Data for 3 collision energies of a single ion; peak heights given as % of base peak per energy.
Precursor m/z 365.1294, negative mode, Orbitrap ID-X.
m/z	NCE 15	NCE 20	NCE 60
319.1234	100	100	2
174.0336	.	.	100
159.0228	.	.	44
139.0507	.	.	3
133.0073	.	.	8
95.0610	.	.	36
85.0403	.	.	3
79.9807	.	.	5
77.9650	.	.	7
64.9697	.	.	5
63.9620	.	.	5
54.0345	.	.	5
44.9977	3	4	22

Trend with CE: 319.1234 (C15H19N4O2S-) dominant early, 174.0336 (C5H8N3O2S-) dominant late.
Ion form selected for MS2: [M+HCOO]-. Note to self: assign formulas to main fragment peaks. 319.1234 C15H19N4O2S-; 174.0336 C5H8N3O2S-; 159.0228 C5H7N2O2S-; 95.0610 C5H7N2-. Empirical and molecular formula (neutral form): C15H20N4O2S. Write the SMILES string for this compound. n1c(C)c(S(=O)(=O)NCC2Cc3ccccc3CN2)cn1C.
